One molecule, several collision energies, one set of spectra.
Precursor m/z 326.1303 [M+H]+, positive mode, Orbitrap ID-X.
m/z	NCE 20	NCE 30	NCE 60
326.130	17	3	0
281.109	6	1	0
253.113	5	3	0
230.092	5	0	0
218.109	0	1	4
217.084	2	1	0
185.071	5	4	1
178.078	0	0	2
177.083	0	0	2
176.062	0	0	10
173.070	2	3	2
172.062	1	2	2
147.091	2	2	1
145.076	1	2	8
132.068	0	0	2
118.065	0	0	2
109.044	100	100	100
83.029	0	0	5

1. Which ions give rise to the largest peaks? 109.044 C7H6F+
2. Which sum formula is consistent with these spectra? C18H16FN3O2
3. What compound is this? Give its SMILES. Cc1cc2cc(NC(=O)C(=O)NCc3ccc(F)cc3)ccc2[nH]1
